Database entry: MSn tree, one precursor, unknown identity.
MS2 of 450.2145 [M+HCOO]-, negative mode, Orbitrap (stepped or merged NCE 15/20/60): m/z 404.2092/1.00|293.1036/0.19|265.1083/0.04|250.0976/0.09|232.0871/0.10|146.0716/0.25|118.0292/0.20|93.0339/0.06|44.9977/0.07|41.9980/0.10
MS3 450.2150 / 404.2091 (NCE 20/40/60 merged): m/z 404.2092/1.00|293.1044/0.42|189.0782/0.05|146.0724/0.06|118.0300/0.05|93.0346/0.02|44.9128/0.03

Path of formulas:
C24H28N5O4-, minus CH2O2 gives C23H26N5O2-
Proposed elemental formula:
C23H27N5O2
Putative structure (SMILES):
Cc1cc(C(=O)NC2CC3(CCN(C)CC3)Oc3ccccc32)c2c(C)[nH]nc2n1
